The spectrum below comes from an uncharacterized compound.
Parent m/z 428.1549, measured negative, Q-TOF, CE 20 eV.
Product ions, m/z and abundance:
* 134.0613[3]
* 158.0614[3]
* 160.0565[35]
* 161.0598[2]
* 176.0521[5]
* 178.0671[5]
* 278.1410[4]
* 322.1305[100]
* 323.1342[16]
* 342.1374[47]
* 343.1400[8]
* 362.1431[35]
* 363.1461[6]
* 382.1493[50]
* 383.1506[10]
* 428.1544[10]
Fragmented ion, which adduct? [M+HCOO]-. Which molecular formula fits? C17H20F3N5O2. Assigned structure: Cc1ccc(CNC(=O)NC2CCc3ncnn3C2)c(OCC(F)(F)F)c1.
